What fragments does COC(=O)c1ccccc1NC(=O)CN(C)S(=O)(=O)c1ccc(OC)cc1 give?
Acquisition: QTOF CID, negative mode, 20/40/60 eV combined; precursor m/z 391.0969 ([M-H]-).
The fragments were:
# s (above 30% of base peak)
171.012 [C7H7O3S-],391.097 [C18H19N2O6S-]
# m (5-30%)
92.027 [C6H4O-],107.051 [C7H7O-],200.038 [C8H10NO3S-]
